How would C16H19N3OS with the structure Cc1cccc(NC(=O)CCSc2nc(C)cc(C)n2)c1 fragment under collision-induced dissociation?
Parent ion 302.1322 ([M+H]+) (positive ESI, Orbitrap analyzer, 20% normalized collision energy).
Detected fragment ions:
(62.018, 3)
(141.048, 100)
(162.091, 19)
(195.059, 6)
(302.133, 5)
